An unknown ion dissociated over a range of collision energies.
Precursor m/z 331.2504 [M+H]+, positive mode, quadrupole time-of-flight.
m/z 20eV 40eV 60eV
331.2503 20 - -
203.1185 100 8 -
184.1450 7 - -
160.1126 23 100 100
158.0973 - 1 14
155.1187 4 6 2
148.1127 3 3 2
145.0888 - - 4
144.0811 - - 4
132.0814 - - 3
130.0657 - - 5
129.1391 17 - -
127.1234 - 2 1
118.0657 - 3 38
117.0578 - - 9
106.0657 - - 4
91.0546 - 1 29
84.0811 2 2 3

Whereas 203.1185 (C12H15N2O+) is the most intense fragment under gentle conditions, 160.1126 (C11H14N+) prevails under harsh ones.
So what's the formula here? C19H30N4O
Molecular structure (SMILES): CN(C)C1CCCN(C(=O)NCc2ccccc2N2CCCC2)C1
